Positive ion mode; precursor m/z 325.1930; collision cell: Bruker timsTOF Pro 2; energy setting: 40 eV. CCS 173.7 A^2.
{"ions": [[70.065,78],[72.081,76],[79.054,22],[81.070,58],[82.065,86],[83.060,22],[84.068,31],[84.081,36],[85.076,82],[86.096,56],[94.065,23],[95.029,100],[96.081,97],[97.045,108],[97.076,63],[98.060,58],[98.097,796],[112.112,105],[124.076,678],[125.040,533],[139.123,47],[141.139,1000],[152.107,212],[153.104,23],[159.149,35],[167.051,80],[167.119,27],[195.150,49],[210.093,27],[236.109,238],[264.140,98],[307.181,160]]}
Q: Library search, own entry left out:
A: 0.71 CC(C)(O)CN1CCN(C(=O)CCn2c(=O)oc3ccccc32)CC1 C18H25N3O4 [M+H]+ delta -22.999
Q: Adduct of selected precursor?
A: [M+H]+
Q: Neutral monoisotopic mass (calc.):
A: 324.1849
Q: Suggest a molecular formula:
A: C17H25FN2O3
Q: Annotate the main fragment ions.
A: 141.139 C8H17N2+, 124.076 C7H10NO+, 98.097 C6H12N+
Q: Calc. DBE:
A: 6
Q: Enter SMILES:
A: CC(C)(O)CN1CCN(C(=O)CCOc2cccc(F)c2)CC1
Q: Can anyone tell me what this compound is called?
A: 3-(3-fluorophenoxy)-1-[4-(2-hydroxy-2-methylpropyl)piperazin-1-yl]propan-1-one
